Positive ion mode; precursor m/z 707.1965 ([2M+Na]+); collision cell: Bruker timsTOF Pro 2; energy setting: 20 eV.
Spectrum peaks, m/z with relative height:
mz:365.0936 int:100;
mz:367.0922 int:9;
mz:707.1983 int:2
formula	C18H18N2O3S
